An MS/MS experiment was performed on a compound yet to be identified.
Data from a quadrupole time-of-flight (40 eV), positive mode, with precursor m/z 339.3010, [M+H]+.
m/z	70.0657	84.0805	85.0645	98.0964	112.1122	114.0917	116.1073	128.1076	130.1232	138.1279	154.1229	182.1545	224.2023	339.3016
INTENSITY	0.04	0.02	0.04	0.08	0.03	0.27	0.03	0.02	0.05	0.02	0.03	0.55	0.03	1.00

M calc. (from [M+H]+): 339.3010 - 1.0073 = 338.2937 Da
At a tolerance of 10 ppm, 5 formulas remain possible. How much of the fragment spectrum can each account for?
C20H38N2O2 +1.2 ppm, 100%
C13H35FN8O +5.7 ppm, 6%
C16H34N8 +9.1 ppm, 16%
C16H34N8 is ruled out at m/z 224.2023, a fragment that C20H38N2O2 explains as C14H26NO+.
Formula C20H38N2O2 matches the most product ion signal (+1.2 ppm, 3 rings plus double bonds).
Given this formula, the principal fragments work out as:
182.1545 C11H20NO+, loss of C9H19NO
130.1232 C7H16NO+, loss of C13H23NO
114.0917 C6H12NO+, loss of C14H27NO
98.0964 C6H12N+, loss of C14H27NO2
85.0645 C5H9O+, loss of C15H30N2O
70.0657 C4H8N+, loss of C16H31NO2
Structural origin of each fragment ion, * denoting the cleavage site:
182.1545 *C1CCN(CC2CCCO2)CC1C
98.0964 *C1CCN(*)CC1C
85.0645 *CC1CCCO1
Answer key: N-{[(2S,3R)-2-tert-butyloxolan-3-yl]methyl}-3-methyl-1-[(oxolan-2-yl)methyl]piperidin-4-amine (C20H38N2O2); SMILES CC1CN(CC2CCCO2)CCC1NCC1CCOC1C(C)(C)C
